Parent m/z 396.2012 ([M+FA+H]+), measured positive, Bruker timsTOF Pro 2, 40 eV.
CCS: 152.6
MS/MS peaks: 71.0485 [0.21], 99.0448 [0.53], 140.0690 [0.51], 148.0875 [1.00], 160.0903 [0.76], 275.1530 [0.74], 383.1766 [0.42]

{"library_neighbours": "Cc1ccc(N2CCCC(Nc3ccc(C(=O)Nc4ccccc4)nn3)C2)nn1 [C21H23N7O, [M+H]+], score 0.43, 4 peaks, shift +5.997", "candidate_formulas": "C17H29F2NO2S (-0.8 ppm), C19H27NO5 (-1.4 ppm), C13H28N5O4P (+1.6 ppm), C17H26F3NO3 (+5.6 ppm), C17H32FNOS2 (-7.1 ppm); 30 CHNOPSFCl formulas within 10 ppm", "formula": "C19H27NO5", "fragments": "148.0875 C10H12O+; 140.0690 C7H10NO2+; 99.0448 C5H7O2+", "smiles": "O1CCC(C(CNC(=O)COc2ccccc2C(C)C)C(=O)O)CC1"}
